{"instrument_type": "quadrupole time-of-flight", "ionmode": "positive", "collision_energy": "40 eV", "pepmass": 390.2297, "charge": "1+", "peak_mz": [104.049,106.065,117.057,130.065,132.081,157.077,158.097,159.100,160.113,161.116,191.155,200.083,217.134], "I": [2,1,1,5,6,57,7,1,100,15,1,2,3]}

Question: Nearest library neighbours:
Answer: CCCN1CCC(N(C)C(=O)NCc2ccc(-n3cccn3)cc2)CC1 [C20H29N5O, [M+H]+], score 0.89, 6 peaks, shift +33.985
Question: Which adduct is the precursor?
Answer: [M+H]+
Question: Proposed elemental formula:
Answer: C23H27N5O
Question: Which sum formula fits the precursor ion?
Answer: C23H28N5O+
Question: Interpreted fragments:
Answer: 160.113 C11H14N+, 158.097 C11H12N+, 157.077 C10H9N2+, 132.081 C9H10N+, 130.065 C9H8N+
Question: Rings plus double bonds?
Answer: 13
Question: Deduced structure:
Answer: C(=O)(NCc1ccccc1-n1cccn1)N(C)C1CCCN(c2ccccc2)C1
